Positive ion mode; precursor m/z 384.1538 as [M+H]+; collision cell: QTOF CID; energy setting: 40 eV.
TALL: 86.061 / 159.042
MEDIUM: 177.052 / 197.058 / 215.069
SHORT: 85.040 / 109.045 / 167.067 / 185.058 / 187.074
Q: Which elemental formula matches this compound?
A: C18H20F3N3O3
Q: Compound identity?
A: 1-[3-(3-methyl-1,2,4-oxadiazol-5-yl)morpholin-4-yl]-4-[3-(trifluoromethyl)phenyl]butan-1-one
Q: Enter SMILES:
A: Cc1noc(C2COCCN2C(=O)CCCc2cccc(C(F)(F)F)c2)n1
